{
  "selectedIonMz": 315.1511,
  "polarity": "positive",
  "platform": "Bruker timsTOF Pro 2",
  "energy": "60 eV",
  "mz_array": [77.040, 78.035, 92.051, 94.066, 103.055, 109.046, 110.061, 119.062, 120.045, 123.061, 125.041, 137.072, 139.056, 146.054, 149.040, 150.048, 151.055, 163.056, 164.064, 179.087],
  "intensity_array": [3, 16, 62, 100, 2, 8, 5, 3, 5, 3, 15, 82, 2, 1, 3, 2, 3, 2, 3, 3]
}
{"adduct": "[M+H]+", "formula": "C18H19FN2O2", "smiles": "Cc1cncc(C(=O)NC2CC(C)(C)Oc3cc(F)ccc32)c1"}
